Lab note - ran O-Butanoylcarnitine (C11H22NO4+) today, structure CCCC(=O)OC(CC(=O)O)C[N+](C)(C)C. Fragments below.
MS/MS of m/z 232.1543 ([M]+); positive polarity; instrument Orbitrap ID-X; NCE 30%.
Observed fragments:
- [60.080:9] C3H10N+
- [71.049:2] C4H7O+
- [85.028:100] C4H5O2+
- [144.102:2] C7H14NO2+
- [173.081:4] C8H13O4+
- [232.154:4] C11H22NO4+
